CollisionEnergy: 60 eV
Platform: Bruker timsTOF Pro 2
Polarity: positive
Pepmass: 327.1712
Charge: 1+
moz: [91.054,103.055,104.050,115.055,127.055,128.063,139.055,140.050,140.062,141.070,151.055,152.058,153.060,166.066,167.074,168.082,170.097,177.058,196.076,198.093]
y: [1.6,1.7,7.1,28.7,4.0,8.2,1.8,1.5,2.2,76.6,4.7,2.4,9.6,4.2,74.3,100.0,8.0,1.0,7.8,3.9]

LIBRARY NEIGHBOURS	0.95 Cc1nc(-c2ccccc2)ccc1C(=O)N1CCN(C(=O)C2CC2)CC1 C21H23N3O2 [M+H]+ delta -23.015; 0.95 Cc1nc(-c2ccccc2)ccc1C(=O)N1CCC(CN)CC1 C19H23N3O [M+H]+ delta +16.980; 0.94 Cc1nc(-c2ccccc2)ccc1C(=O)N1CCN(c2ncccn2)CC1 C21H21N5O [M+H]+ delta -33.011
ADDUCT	[M+H]+
FORMULA	C19H22N2O3
SMILES	c1ccccc1-c1ccc(C(=O)N2CC(OC)CC2CO)c(C)n1
